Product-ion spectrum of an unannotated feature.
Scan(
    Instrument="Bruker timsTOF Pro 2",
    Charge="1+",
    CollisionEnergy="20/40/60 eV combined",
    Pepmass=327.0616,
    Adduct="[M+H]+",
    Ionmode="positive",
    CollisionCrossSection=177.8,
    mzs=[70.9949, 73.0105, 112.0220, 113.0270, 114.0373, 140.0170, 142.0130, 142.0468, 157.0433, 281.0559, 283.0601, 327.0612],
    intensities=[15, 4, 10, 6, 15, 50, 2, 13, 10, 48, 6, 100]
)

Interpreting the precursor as [M+H]+ gives M = 327.0616 - 1.0073, i.e. 326.0543 Da.
For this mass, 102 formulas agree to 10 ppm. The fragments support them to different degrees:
C11H13F3N2O4S -1.5 ppm, 100%
C14H12F2N2O3S +2.0 ppm, 100%
C9H16ClFN6S2 -2.2 ppm, 97%
C9H7F5N6O2 -2.3 ppm, 98%
C10H11F4N4O2P -3.8 ppm, 98%
Equal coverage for C14H12F2N2O3S and C11H13F3N2O4S in the MS/MS; the formula we report is C14H12F2N2O3S (+2.0 ppm, RDBE 9).
Taking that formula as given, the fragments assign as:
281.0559 C13H11F2N2OS+, loss of formic acid (or H2O + CO) (CH2O2)
157.0433 C6H9N2OS+, loss of C8H4F2O2
142.0468 C7H6F2N+, loss of C7H7NO3S
140.0170 C6H6NOS+, loss of C8H7F2NO2
114.0373 C5H8NS+, loss of C9H5F2NO3
112.0220 C5H6NS+, loss of C9H7F2NO3
Verdict: Cc1nc(C)c(C(=O)NC(C(=O)O)c2ccc(F)c(F)c2)s1 (formula C14H12F2N2O3S).
Stereo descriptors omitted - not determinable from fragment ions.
